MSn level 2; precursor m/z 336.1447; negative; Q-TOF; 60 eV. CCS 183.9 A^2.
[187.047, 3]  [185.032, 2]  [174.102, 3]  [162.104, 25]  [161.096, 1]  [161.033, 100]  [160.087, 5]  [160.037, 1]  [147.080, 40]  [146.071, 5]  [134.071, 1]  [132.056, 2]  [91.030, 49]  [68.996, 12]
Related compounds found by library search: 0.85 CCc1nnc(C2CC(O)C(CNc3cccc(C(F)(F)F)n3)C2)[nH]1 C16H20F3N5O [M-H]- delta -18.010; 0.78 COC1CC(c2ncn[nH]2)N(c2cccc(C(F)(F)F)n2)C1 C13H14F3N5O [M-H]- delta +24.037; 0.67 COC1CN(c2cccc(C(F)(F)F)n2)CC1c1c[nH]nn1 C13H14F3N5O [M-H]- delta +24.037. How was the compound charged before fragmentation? [M-H]-. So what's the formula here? C16H18F3N5. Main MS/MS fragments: 162.104 C9H12N3-; 161.033 C6H4F3N2-; 147.080 C8H9N3-; 91.030 C5H3N2-; 68.996 CF3-. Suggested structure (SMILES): FC(F)(F)c1cccc(N2CCC(c3n[nH]c(C4CC4)n3)CC2)n1. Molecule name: 2-[4-(5-cyclopropyl-1H-1,2,4-triazol-3-yl)piperidin-1-yl]-6-(trifluoromethyl)pyridine.
